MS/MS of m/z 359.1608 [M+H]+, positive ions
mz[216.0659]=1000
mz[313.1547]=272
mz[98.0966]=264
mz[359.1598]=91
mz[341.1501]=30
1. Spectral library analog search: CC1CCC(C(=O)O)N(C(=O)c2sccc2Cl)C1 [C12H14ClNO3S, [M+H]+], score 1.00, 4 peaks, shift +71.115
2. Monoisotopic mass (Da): 358.1529
3. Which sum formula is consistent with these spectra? C19H22N2O5
4. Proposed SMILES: O=C(NC1(C(=O)O)CCCCC1)c1ccc(CN2C(=O)CCC2=O)cc1
5. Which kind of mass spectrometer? Bruker timsTOF Pro 2
6. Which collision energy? 20 eV
7. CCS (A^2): 191.5
